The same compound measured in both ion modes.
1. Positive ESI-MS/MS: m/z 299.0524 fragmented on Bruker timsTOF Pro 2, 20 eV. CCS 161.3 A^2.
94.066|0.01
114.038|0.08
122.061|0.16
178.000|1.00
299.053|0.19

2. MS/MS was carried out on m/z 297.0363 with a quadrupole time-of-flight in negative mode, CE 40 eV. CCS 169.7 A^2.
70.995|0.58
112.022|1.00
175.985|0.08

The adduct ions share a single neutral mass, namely 298.0451 from 299.0524 as [M+H]+, 298.0436 from 297.0363 as [M-H]-.
Molecular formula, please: C12H14N2O3S2
Main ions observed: from the [M-H]- precursor, 175.985 C5H6NO2S2-, 112.022 C5H6NS-
Substance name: N-(2-hydroxy-6-methylphenyl)-2,4-dimethyl-1,3-thiazole-5-sulfonamide
Structure, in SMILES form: Cc1nc(C)c(S(=O)(=O)Nc2c(C)cccc2O)s1
